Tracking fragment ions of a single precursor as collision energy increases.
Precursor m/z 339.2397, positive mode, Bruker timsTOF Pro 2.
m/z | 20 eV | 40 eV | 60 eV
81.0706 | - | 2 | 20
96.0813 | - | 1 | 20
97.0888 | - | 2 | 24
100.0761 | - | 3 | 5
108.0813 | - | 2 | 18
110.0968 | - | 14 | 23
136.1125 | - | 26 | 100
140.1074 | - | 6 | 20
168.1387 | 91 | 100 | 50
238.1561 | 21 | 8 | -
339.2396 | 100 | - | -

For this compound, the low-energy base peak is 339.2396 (C17H31N4O3+) and the high-energy base peak is 136.1125 (C9H14N+).
{"adduct": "[M+H]+", "fragments": "238.1561 C12H20N3O2+; 168.1387 C10H18NO+; 140.1074 C8H14NO+; 136.1125 C9H14N+; 110.0968 C7H12N+; 108.0813 C7H10N+; 97.0888 C6H11N+; 96.0813 C6H10N+", "formula": "C17H30N4O3", "smiles": "C1C(=O)NCCN1C(=O)CN(C)C1CCCC1N1CCC(OC)C1"}
